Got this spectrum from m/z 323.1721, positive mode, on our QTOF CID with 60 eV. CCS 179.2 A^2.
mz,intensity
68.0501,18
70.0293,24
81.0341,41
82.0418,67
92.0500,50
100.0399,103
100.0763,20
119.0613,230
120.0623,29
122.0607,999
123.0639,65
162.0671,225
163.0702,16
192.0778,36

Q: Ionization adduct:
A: [M+H]+
Q: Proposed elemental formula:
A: C15H22N4O4
Q: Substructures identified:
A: methoxy; urea; pyrrolidine; pyrimidine
Q: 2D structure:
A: COC1CN(C(=O)NCc2ncc3c(n2)CCOC3)CC1OC
